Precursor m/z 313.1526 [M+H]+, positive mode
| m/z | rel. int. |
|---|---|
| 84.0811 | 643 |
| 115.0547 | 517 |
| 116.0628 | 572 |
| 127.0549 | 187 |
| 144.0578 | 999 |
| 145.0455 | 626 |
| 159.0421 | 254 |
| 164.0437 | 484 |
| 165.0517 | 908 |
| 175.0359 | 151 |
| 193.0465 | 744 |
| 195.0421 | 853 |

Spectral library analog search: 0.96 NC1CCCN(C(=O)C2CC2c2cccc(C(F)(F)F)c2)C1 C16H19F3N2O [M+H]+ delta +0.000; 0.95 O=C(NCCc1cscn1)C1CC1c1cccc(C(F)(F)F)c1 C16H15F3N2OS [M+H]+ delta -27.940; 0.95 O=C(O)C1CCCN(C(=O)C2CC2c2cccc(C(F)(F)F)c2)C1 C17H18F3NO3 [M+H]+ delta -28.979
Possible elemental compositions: C16H19F3N2O (+1.2 ppm), C13H29ClN2S2 (-2.4 ppm), C13H20N4O5 (+6.3 ppm), C18H20N2O3 (-6.6 ppm), C12H26Cl2N4O (-9.7 ppm); 36 CHNOPSFCl formulas within 10 ppm
Proposed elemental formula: C16H19F3N2O
For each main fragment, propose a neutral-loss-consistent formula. 195.0421 C11H6F3+; 193.0465 C11H7F2O+; 144.0578 C10H8O+; 115.0547 C9H7+; 84.0811 C5H10N+
Write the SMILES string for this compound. c1(C(F)(F)F)cccc(C2CC2C(=O)N2CCCC2CN)c1
MS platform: Bruker timsTOF Pro 2
CE: 60 eV
Collision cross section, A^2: 180.3
